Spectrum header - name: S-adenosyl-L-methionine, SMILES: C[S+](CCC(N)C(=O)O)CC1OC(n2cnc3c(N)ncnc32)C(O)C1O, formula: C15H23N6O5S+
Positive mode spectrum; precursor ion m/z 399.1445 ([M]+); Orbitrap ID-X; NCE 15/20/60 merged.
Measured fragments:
+++ (30-100%): 97.0281 [C5H5O2+],136.0616 [C5H6N5+],250.0934 [C10H12N5O3+]
++ (5-30%): 56.0493 [C3H6N+],69.0332 [C4H5O+],102.0548 [C4H8NO2+],264.0901 [C10H18NO5S+],298.0969 [C11H16N5O3S+],399.1441 [C15H23N6O5S+]
+ (0-5%): 61.0104 [C2H5S+],74.0233 [C2H4NO2+],74.0597 [C3H8NO+],75.0260 [C3H7S+],145.0317 [C6H9O2S+],163.0423 [C6H11O3S+],186.0773 [C9H8N5+]
